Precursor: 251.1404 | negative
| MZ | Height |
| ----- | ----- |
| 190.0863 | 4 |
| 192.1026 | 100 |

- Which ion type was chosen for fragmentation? [M-H]-
- Which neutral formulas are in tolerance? C13H20N2O3 (+1.1 ppm), C11H22F2N2S (+2.0 ppm), C10H21FN2O4 (-3.4 ppm), C11H17FN6 (-8.7 ppm), C13H20F4 (-9.7 ppm); 10 CHNOPSFCl formulas within 10 ppm
- Molecular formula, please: C13H20N2O3
- What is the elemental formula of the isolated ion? C13H19N2O3-
- Assign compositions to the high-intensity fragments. 192.1026 C11H14NO2-, 190.0863 C11H12NO2-
- Propose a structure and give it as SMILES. NC(=O)CC1(O)CCCN(C(=O)C2CC=CC2)C1
- MS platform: Bruker timsTOF Pro 2
- Which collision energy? 20 eV
- CCS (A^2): 168.0
